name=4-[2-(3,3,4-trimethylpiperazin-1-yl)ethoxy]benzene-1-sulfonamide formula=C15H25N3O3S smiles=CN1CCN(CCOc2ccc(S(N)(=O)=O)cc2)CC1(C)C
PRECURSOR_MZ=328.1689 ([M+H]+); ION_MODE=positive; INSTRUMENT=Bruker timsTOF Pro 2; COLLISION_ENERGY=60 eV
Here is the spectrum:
75.024; 23 = C6H3+ | 77.039; 30 = C6H5+ | 82.065; 100 = C5H8N+ | 91.055; 46 = C7H7+ | 93.058; 17 = C6H7N+ | 96.081; 41 = C6H10N+ | 110.097; 99 = C7H12N+ | 120.056; 15
CCS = 168.2
